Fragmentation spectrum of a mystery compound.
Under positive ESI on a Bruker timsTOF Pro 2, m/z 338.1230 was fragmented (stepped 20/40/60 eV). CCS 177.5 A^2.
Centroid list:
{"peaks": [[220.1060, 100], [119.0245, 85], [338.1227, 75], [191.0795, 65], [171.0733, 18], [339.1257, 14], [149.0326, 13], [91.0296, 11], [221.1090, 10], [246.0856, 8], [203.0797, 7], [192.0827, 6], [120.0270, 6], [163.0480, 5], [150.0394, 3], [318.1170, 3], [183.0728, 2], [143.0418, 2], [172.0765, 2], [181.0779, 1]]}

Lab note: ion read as [M+H]+, so M = 338.1230 - 1.0073 = 337.1157 Da.
Searched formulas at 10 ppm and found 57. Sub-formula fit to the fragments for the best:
C12H15F4N5O2 -1.4 ppm, 96%
C15H14F3N5O +2.0 ppm, 96%
C13H19F3N3O2P -2.9 ppm, 96%
C13H19N7S2 +4.1 ppm, 94%
C17H15N5O3 -5.2 ppm, 95%
No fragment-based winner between C15H14F3N5O and C12H15F4N5O2; C15H14F3N5O is assigned (+2.0 ppm, RDBE 10).
Fragment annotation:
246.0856 C10H11F3N3O+, loss of C5H4N2
220.1060 C9H13F3N3+, loss of C6H2N2O
191.0795 C8H10F3N2+, loss of C7H5N3O
171.0733 C8H9F2N2+, loss of C7H6FN3O
149.0326 C5H4F3N2+, loss of C10H11N3O
119.0245 C6H3N2O+, loss of C9H12F3N3
91.0296 C5H3N2+, loss of C10H12F3N3O
The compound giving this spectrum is 4-{3-[5-(trifluoromethyl)-1H-imidazol-2-yl]piperidine-1-carbonyl}-1H-pyrrole-2-carbonitrile, C15H14F3N5O, SMILES N#Cc1cc(C(=O)N2CCCC(c3ncc(C(F)(F)F)[nH]3)C2)c[nH]1.
